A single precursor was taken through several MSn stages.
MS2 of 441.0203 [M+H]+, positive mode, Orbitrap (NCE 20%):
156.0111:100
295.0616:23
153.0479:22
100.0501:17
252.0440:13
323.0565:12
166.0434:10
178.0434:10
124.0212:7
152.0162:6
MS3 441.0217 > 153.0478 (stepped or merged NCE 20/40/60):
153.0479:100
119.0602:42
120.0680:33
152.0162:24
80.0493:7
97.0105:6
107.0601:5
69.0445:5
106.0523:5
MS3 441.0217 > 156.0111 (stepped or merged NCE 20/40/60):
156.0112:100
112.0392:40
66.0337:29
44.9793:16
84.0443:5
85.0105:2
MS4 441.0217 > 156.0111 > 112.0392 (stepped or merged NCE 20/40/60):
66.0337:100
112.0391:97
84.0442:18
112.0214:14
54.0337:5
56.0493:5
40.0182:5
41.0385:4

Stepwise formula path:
C13H13N8O4S3+ -(C7H7N7O2S2)-> C6H6NO2S+ -(CS)-> C5H6NO2+
Q: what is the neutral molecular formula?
C13H12N8O4S3
What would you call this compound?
Ceftezole
Proposed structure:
O=C(Cn1cnnn1)NC1C(=O)N2C(C(=O)O)=C(CSc3nncs3)CSC12
